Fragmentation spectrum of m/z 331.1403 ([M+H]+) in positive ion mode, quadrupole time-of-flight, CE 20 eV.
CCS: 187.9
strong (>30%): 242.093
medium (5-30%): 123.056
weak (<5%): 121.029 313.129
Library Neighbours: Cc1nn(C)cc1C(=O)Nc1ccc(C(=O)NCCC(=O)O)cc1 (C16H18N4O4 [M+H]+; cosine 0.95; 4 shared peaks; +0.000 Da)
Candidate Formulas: C16H18N4O4 (+0.7 ppm), C15H23ClN2O4 (-4.9 ppm), C9H23FN6O2S2 (+6.8 ppm); 57 CHNOPSFCl formulas within 10 ppm
Formula: C16H18N4O4
Precursor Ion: C16H19N4O4+
Groups: carboxylic acid; amide; benzene ring; pyrazole
Smiles: Cc1c(C(=O)Nc2ccc(C(=O)NCCC(=O)O)cc2)cnn1C
Name: 3-{[4-(1,5-dimethyl-1H-pyrazole-4-amido)phenyl]formamido}propanoic acid
